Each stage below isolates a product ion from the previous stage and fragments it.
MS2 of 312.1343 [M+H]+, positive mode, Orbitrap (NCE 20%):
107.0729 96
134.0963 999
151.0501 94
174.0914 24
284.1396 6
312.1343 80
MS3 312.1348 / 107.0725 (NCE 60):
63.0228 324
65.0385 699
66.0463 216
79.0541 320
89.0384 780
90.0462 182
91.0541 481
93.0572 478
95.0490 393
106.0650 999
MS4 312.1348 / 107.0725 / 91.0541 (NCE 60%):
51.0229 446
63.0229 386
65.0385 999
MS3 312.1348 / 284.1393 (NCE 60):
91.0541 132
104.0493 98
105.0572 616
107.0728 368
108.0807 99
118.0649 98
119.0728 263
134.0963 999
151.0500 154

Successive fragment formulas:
C17H18N3O3+, minus C10H9N2O3 gives C7H9N+, minus H2N gives C7H7+
C17H18N3O3+, minus CO gives C16H18N3O2+
Q: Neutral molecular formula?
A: C17H17N3O3
Q: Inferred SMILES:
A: Cc1cccc(NC2CCN(c3cccc([N+](=O)[O-])c3)C2=O)c1
